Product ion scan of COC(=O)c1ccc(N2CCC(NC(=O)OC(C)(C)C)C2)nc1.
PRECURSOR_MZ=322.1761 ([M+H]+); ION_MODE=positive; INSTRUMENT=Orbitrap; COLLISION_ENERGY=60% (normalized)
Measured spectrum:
  [154.050,11]
  [165.065,11] C8H9N2O2+
  [177.065,18] C9H9N2O2+
  [190.074,9] C10H10N2O2+
  [190.097,7] C10H12N3O+
  [205.097,100] C11H13N2O2+
  [222.124,9] C11H16N3O2+
